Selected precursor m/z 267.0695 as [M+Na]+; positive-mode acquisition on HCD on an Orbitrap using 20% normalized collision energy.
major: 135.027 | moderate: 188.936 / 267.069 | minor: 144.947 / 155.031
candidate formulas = C11H17ClN2S (+0.7 ppm), C8H12N4O5 (-2.0 ppm), C10H19Cl2FO (+2.4 ppm); 10 CHNOPSFCl formulas within 5 ppm
formula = C8H12N4O5
class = Nucleosides, nucleotides, and analogues / Triazole ribonucleosides and ribonucleotides
smiles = NC(=O)c1ncn(C2OC(CO)C(O)C2O)n1
name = ribavirin
main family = Trichocomaceae
